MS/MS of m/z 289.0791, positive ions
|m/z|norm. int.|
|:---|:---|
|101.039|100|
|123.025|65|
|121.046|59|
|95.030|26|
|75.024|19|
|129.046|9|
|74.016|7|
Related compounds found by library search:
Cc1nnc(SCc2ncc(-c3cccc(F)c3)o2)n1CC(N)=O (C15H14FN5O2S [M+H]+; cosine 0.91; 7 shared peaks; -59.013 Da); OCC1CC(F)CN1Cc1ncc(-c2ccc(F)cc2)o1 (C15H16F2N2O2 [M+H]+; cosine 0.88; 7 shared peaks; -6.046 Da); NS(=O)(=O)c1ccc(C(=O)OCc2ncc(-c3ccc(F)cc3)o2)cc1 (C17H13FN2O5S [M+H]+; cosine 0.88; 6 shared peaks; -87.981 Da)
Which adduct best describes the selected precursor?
[M+H]+
Proposed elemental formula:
C15H10F2N2O2
Give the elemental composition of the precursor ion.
C15H11F2N2O2+
Any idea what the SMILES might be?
O=c1ccc(F)cn1Cc1ncc(-c2ccccc2F)o1
Which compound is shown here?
5-fluoro-1-{[5-(2-fluorophenyl)-1,3-oxazol-2-yl]methyl}-1,2-dihydropyridin-2-one
Instrument:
Bruker timsTOF Pro 2
Energy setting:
60 eV
Collision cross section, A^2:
230.2
